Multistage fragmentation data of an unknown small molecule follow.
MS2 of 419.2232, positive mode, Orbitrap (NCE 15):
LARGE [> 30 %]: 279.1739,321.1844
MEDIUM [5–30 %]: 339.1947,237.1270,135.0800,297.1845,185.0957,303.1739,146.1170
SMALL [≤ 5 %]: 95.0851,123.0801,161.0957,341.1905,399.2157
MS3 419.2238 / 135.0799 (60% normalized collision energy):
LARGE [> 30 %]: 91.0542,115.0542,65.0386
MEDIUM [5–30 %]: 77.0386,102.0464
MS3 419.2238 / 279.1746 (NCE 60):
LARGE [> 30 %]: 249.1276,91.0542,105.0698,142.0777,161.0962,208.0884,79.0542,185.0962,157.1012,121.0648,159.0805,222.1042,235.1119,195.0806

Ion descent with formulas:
C24H32FO5+, minus C15H21FO4 gives C9H11O+
Name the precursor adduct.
[M+H]+
Formula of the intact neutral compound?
C24H31FO5
Structural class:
Steroids and steroid derivatives / Pregnane steroids
Structure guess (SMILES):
CC(=O)OC1(C(C)=O)CCC2C3CC(C)C4=CC(=O)C=CC4(C)C3(F)C(O)CC21C
Known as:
Fluorometholone acetate
